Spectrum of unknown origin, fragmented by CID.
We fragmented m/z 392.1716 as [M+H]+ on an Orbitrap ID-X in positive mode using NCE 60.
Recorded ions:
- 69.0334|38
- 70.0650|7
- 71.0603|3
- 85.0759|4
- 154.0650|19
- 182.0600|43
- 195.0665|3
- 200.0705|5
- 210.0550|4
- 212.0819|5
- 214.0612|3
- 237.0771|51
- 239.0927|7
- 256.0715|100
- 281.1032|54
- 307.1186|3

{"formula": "C21H21N5O3", "groups": "amide, benzene ring, piperazine, pyrazole, pyrimidine", "smiles": "O=C(c1cc2nc(-c3ccccc3)cc(=O)n2[nH]1)N1CCN(C(=O)C2CC2)CC1", "name": "2-(4-cyclopropanecarbonylpiperazine-1-carbonyl)-5-phenyl-4H,7H-pyrazolo[1,5-a]pyrimidin-7-one"}
